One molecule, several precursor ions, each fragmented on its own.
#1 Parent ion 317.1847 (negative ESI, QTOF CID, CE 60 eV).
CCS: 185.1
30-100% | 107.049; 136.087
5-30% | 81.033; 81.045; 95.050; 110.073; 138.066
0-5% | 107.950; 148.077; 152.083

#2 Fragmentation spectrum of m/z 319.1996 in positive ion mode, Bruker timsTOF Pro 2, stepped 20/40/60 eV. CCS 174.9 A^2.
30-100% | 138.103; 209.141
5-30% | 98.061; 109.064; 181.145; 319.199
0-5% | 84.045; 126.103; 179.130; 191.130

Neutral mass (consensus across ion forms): 318.1920 from 317.1847 as [M-H]-, 318.1923 from 319.1996 as [M+H]+
- What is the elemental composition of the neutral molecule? C14H22N8O
- Key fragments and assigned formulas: from the [M+H]+ precursor, 209.141 C10H17N4O+, 181.145 C9H17N4+, 179.130 C9H15N4+, 138.103 C7H12N3+, 98.061 C5H8NO+
- Annotation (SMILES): CCCc1n[nH]c(C2CN(Cc3nnnn3C3CC3)CCO2)n1
